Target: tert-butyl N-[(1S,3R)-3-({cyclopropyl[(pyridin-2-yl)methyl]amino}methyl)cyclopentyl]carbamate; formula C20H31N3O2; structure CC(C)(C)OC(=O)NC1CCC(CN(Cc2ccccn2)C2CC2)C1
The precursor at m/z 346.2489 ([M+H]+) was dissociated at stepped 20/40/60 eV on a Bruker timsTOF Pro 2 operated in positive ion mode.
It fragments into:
70.065:9 72.081:9 79.054:14 81.070:56 92.050:35 93.057:22 98.097:35 110.097:16 117.058:8 132.081:15 138.128:100 140.143:7 149.108:82 246.197:57 290.187:68 346.249:94
Ion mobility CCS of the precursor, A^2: 182.0
